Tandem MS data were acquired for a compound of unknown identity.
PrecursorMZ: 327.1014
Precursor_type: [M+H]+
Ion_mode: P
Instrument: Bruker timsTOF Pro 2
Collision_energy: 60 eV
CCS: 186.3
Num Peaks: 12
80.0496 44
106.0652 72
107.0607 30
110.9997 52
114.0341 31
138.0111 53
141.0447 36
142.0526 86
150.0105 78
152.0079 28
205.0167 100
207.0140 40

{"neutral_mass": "326.0934", "precursor_ion": "C17H16ClN4O+", "fragments": "205.0167 C10H6ClN2O+; 142.0526 C9H6N2+; 141.0447 C9H5N2+; 110.9997 C6H4Cl+; 107.0607 C6H7N2+; 106.0652 C7H8N+; 80.0496 C5H6N+", "formula": "C17H15ClN4O", "rdbe": "12", "groups": "amide; benzene ring; pyridine; pyrazole; aryl chloride", "smiles": "c1ccc(-n2cc(C(=O)NC(C)c3cccnc3)cn2)c(Cl)c1", "name": "1-(2-chlorophenyl)-N-[1-(pyridin-3-yl)ethyl]-1H-pyrazole-4-carboxamide"}
